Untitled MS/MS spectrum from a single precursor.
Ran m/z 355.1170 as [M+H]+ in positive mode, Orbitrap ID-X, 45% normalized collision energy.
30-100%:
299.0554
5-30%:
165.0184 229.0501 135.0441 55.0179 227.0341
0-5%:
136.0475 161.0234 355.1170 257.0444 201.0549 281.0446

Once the [M+H]+ adduct is accounted for, M = 355.1170 - 1.0073 = 354.1097 Da.
51 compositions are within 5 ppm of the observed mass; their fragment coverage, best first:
C18H20F2O3S -1.1 ppm, 97%
C20H18O6 -1.7 ppm, 97%
C9H22F3N4O3PS -1.4 ppm, 94%
C13H18N6O4S -3.7 ppm, 91%
C11H20F2N6OS2 -3.1 ppm, 88%
Rather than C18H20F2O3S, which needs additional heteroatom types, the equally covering C20H18O6 is selected (-1.7 ppm, RDBE 12).
Peak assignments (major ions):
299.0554 C16H11O6+, loss of butene (C4H8)
229.0501 C13H9O4+, loss of C7H10O2
227.0341 C13H7O4+, loss of C7H12O2
135.0441 C8H7O2+, loss of C12H12O4
Matched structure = 2,3-Dehydrokievitone, C20H18O6, CC(C)=CCc1c(O)cc(O)c2c(=O)c(-c3ccc(O)cc3O)coc12
Which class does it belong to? Phenylpropanoids and polyketides > Isoflavonoids
Has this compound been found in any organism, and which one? Phaseolus vulgaris, Lupinus luteus, Phaseolus lunatus and 2 more
